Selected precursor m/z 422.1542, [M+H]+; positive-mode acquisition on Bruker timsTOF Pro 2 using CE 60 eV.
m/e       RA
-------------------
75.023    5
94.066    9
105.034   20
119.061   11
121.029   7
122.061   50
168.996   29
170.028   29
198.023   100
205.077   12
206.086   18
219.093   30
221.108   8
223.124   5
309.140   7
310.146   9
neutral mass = 421.1460
formula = C23H23N3O3S
fragments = 219.093 C15H11N2+; 198.023 C8H8NO3S+; 170.028 C7H8NO2S+; 168.996 C7H5O3S+; 122.061 C7H8NO+
diagnostic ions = 105.034 = benzoyl
smiles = CNS(=O)(=O)c1cccc(C(=O)Nc2ccccc2N2CCc3ccccc3C2)c1
